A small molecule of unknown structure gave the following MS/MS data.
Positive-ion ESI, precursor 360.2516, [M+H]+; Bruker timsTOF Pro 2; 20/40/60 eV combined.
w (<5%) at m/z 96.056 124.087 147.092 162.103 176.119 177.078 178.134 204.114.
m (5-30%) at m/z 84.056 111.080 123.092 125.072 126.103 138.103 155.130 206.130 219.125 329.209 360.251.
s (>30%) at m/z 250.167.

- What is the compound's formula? C18H29N7O
- Putative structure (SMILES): CN1C(=O)CC(NCc2nnc(C)n2CCC)C1c1c(C)nn(C)c1C
